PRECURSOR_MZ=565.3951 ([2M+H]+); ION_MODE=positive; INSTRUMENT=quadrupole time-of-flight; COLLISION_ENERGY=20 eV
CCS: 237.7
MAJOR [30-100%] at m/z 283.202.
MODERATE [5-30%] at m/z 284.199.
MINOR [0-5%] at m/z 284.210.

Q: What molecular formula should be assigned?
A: C15H26N2O3
Q: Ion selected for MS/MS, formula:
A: C30H53N4O6+
Q: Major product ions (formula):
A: 283.202 C15H27N2O3+
